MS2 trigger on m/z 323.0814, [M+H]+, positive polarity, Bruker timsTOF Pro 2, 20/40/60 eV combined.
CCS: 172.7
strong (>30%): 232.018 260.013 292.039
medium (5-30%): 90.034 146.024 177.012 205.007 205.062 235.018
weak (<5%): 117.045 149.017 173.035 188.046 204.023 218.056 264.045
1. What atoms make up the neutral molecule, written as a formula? C13H14N4O4S
2. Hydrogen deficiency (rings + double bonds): 9
3. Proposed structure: O(C)C(=O)c1cc(C)nc2nc(SCC(=O)NC)[nH]c(=O)c12
